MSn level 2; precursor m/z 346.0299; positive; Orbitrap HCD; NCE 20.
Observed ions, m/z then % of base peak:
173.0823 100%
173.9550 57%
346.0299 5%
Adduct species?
[M+H]+
Based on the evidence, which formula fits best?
C14H12BrN5O
Fragment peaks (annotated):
173.9550 C5H5BrNO+, 173.0823 C9H9N4+
Rings/DBs:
11
Substructure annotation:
nitrile, pyridine, pyrrolidine, aryl bromide
Putative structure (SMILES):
N#Cc1nccnc1N1CCC(Oc2ccncc2Br)C1
